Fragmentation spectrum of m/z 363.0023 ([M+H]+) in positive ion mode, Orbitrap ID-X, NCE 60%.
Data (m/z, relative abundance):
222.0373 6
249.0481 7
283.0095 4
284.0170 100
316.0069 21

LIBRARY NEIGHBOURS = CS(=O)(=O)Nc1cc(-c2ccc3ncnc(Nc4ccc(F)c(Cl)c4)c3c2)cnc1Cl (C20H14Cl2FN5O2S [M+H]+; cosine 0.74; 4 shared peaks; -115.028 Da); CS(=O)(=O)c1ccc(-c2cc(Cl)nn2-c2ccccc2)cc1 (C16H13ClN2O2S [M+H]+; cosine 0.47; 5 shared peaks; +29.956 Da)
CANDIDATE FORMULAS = C16H11ClN2O2S2 (-0.1 ppm), C10H4ClN10O2P (+1.5 ppm), C14H12Cl2O7 (-2.7 ppm), C11H5F3N4O5S (+4.8 ppm); 87 CHNOPSFCl formulas within 5 ppm
FORMULA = C16H11ClN2O2S2
SMILES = CS(=O)(=O)c1ccc2c(c1)sc1nc(-c3ccc(Cl)cc3)cn12
